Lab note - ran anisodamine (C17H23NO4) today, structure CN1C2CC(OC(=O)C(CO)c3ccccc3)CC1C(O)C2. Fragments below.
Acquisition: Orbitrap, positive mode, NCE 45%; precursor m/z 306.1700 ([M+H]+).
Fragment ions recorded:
major (over 30%): [140.1066]
moderate (5 to 30%): [122.0960,91.0538,82.0647,306.1699,121.0644,58.0648,79.0538,103.0538]
minor (up to 5%): [81.0695,97.0882,109.0644,158.1171,94.0647]
